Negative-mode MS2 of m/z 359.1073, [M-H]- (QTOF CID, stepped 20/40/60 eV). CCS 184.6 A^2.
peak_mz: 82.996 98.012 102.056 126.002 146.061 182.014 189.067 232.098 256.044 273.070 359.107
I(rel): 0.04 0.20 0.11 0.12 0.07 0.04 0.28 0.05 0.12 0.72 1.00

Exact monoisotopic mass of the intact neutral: 360.1144. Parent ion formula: C18H19N2O4S-. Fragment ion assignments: 273.070 C14H13N2O2S-; 189.067 C10H9N2O2-; 126.002 C5H4NOS-. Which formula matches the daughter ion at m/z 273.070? C14H13N2O2S-. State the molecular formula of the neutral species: C18H20N2O4S. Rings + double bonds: 10. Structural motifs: carboxylic acid, amide, benzene ring, thiophene. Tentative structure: CC(CC(=O)O)NC(=O)C(Cc1ccccc1)NC(=O)c1cccs1. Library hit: 3-{3-phenyl-2-[(thiophen-2-yl)formamido]propanamido}butanoic acid.
